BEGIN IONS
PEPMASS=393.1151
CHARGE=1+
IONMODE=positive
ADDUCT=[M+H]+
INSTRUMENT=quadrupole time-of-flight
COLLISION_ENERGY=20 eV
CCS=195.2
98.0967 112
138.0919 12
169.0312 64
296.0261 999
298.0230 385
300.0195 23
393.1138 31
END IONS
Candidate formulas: C13H24ClF2N2O5P (-0.3 ppm), C21H22F2OS2 (-0.5 ppm), C18H21ClN4O2S (+1.1 ppm); 171 CHNOPSFCl formulas within 10 ppm. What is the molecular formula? C18H21ClN4O2S. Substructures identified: amide, thioether, benzene ring, aryl chloride. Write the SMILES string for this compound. CN(C(=O)CSc1nnc(COc2ccccc2Cl)n1C)C1=CCCC1.
